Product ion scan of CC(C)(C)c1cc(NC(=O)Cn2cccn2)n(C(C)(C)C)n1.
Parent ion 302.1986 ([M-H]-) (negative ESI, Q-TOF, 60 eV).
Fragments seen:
mz,intensity,formula
67.0299,33,C3H3N2-
107.0249,119,C5H3N2O-
122.0730,34,
138.1040,999,C7H12N3-
148.0520,621,
149.0595,372,
164.0828,823,C8H10N3O-
Ion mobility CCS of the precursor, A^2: 182.2
